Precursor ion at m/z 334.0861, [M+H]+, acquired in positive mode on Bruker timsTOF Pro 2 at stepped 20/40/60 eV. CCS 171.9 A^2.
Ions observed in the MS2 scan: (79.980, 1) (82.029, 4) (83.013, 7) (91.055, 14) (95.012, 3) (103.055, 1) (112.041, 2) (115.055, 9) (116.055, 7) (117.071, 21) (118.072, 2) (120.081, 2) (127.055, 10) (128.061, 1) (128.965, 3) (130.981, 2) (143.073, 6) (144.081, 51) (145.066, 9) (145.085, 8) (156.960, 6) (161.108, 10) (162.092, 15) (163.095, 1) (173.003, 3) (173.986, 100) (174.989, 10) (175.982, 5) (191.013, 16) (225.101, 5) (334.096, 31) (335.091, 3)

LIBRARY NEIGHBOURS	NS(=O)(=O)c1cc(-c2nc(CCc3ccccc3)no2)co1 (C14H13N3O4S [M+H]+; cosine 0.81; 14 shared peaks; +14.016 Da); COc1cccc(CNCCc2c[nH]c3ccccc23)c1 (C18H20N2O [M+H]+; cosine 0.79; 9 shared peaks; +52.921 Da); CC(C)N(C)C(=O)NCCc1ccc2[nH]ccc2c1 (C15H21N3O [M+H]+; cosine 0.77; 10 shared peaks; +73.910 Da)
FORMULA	C15H15N3O4S
DIAGNOSTIC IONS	91.055 = benzyl/tropylium
GROUPS	sulfonamide, benzene ring, furan
SMILES	n1c(CCCc2ccccc2)noc1-c1coc(S(N)(=O)=O)c1
NAME	4-[3-(3-phenylpropyl)-1,2,4-oxadiazol-5-yl]furan-2-sulfonamide
